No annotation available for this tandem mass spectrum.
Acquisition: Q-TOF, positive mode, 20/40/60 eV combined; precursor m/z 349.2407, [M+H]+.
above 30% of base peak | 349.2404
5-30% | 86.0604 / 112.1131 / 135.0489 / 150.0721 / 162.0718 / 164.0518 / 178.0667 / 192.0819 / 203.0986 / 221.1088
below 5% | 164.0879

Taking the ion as [M+H]+, the neutral mass is 349.2407 - 1.0073 = 348.2334 Da.
Filtering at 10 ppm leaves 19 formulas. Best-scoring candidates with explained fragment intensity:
C18H36O4S 0.0 ppm, 49%
C19H29FN4O +2.5 ppm, 95%
C11H28N10O3 -3.3 ppm, 69%
C14H32N6O2S +7.7 ppm, 73%
Best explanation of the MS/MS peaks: C19H29FN4O (+2.5 ppm, RDBE 7).
Fragment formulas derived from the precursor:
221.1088 C12H14FN2O+, loss of C7H16N2
203.0986 C12H12FN2+, loss of C7H18N2O
178.0667 C10H9FNO+, loss of C9H21N3
164.0518 C9H7FNO+, loss of C10H23N3
162.0718 C10H9FN+, loss of C9H21N3O
150.0721 C9H9FN+, loss of C10H21N3O
135.0489 C8H6FN+, loss of C11H24N3O
112.1131 C7H14N+, loss of C12H16FN3O
86.0604 C4H8NO+, loss of C15H22FN3
The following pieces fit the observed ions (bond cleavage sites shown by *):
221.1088 *C(=O)c1cc(F)ccc1N1CCN(C)CC1
112.1131 *C1CCN(CC)CC1
Our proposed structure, CCN1CCC(NC(=O)c2cc(F)ccc2N2CCN(C)CC2)CC1, matches the formula C19H29FN4O.
